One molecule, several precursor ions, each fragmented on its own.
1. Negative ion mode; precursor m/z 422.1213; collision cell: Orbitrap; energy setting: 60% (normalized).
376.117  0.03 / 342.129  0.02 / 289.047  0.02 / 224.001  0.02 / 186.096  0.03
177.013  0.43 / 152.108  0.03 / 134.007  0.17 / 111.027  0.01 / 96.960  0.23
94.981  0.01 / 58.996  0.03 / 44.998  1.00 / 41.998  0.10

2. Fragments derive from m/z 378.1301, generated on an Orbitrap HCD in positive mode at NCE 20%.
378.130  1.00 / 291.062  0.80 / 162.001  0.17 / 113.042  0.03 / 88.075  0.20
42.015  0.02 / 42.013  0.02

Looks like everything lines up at 377.1231 from 422.1213 as [M+HCOO]-; 377.1228 from 378.1301 as [M+H]+ neutral.
formula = C18H23N3O2S2
fragments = from the [M+HCOO]- precursor, 376.117 C18H22N3O2S2-; 177.013 C8H5N2OS-; 134.007 C7H4NS-; 96.960 HO4S-; 41.998 CNO-
smiles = c1nc2ccc(C(=O)NCC3(N4CCOCC4)CCSCC3)cc2s1
